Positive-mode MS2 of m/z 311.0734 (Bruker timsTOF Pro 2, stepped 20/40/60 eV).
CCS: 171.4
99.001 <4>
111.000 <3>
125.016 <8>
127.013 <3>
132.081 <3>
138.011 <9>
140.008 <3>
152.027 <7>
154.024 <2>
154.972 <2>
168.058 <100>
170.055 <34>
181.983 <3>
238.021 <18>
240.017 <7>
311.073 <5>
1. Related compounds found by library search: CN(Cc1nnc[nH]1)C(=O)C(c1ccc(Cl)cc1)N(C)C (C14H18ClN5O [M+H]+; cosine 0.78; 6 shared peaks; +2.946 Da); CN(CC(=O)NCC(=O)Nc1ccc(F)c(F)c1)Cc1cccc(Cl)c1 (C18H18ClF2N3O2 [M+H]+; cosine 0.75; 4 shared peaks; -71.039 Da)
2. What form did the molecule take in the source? [M+H]+
3. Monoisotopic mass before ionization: 310.0655
4. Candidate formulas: C18H14O3S (-0.8 ppm), C13H15ClN4OS (+2.0 ppm), C18H12ClFN2 (-3.8 ppm), C8H17F3N2O3S2 (+9.2 ppm); 70 CHNOPSFCl formulas within 10 ppm
5. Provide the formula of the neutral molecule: C13H15ClN4OS
6. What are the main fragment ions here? 238.021 C10H9ClN3S+; 168.058 C9H11ClN+; 138.011 C7H5ClN+
7. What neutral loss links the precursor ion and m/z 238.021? C3H7NO
8. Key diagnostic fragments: 125.016 = chlorobenzyl
9. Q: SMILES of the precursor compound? Cc1nnc(NC(=O)C(c2ccc(Cl)cc2)N(C)C)s1
